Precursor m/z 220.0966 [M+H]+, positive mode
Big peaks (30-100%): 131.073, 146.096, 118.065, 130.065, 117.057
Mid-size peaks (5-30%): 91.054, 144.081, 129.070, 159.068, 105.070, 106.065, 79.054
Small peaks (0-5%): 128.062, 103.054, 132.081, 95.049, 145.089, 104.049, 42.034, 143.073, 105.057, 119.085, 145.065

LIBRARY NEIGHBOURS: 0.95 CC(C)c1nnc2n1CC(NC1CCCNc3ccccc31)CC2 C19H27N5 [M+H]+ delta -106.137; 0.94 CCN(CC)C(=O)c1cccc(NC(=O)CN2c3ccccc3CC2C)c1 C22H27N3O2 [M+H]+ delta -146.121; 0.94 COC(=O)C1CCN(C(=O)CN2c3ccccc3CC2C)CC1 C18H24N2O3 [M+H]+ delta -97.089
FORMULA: C12H13NO3
FRAGMENTS: 146.096 C10H12N+; 131.073 C9H9N+; 118.065 C8H8N+
SMILES: O=C(O)CN1C(=O)CCCc2ccccc21
INSTRUMENT: Orbitrap ID-X
COLLISION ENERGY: NCE 60
